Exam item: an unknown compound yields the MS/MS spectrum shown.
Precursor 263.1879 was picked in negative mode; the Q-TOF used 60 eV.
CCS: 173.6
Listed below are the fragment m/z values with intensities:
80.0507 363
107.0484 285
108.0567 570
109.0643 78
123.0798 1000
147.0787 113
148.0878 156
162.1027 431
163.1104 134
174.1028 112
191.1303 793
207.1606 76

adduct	[M-H]-
formula	C14H24N4O
smiles	[nH]1nc(CC2CCN(C(=O)CC)CC2)nc1C(C)C
